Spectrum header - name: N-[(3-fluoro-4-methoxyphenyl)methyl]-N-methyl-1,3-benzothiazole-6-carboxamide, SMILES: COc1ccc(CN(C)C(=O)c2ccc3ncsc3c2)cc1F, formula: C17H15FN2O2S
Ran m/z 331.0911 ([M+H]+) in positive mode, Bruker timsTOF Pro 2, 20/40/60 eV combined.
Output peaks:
# tall
139.056 [C8H8FO+]
# medium
77.039 [C6H5+], 105.034, 135.014 [C7H5NS+], 162.002, 331.091 [C17H16FN2O2S+]
# short
96.038 [C6H5F+], 109.046 [C7H6F+], 124.032 [C7H5FO+]
